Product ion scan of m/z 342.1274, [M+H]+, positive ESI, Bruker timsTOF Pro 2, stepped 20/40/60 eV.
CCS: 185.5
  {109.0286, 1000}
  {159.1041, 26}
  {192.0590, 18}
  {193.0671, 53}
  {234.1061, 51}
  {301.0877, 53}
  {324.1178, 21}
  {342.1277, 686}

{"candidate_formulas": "C9H21FN7O2PS (+0.6 ppm), C18H19N3O2S (+1.0 ppm), C15H18ClF2N5 (-5.1 ppm), C20H20ClNO2 (+5.5 ppm), C15H20ClF4NO (+9.3 ppm); 64 CHNOPSFCl formulas within 10 ppm", "formula": "C18H19N3O2S", "precursor_ion": "C18H20N3O2S+", "rdbe": "11", "groups": "amide, furan, thiazole", "smiles": "c1(-c2csc(NC(=O)c3ccoc3C)n2)cc(C)n(CC=C)c1C"}
